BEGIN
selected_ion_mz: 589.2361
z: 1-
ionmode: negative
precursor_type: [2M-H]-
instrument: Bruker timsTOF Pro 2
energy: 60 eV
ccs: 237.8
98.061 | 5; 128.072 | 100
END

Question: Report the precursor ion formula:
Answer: C30H35F2N2O8-
Question: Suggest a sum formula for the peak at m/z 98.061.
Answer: C5H8NO-
Question: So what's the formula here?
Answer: C15H18FNO4
Question: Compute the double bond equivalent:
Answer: 7
Question: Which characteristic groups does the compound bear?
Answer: carboxylic acid; amide; benzene ring; aryl fluoride
Question: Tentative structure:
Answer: O=C(NCC(C(=O)O)c1ccc(F)cc1)C1CCOCC1
